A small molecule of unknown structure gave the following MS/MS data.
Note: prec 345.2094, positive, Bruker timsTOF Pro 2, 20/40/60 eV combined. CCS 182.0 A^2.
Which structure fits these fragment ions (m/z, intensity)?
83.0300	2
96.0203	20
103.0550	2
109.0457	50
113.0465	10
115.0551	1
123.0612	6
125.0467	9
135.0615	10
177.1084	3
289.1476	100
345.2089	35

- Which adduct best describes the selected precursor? [M+H]+
- What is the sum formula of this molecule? C19H25FN4O
- Assigned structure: CC1(Cc2ccc(F)cc2)CCCN1C(=O)c1ncn(C(C)(C)C)n1
